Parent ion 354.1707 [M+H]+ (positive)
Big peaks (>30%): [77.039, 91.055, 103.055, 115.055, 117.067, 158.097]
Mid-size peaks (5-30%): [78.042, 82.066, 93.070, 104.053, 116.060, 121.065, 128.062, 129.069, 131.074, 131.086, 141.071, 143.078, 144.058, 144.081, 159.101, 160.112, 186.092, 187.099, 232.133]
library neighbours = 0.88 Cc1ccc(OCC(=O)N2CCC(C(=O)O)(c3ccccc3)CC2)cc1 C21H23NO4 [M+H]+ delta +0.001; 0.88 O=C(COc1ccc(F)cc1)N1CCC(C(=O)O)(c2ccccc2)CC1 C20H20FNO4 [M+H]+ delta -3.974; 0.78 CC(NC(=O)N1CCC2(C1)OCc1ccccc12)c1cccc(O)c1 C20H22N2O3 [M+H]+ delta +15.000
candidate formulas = C16H26F3NO2S (-0.6 ppm), C21H23NO4 (+2.0 ppm), C10H23N7O7 (-7.0 ppm); 49 CHNOPSFCl formulas within 10 ppm
formula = C21H23NO4
diagnostic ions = 77.039 = phenyl
groups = carboxylic acid, amide, benzene ring, piperidine
name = 1-(2-phenoxypropanoyl)-4-phenylpiperidine-4-carboxylic acid
smiles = CC(Oc1ccccc1)C(=O)N1CCC(C(=O)O)(c2ccccc2)CC1
instrument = Bruker timsTOF Pro 2
collision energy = 60 eV
ccs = 186.9
